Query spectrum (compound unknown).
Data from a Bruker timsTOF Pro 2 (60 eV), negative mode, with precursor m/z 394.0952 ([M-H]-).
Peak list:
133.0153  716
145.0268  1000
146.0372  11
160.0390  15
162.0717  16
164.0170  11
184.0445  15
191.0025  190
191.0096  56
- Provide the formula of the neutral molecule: C17H16F3N5OS
- Tentative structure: CC(c1cccc(C(F)(F)F)c1)N(C)C(=O)Nc1c[nH]nc1-c1nccs1
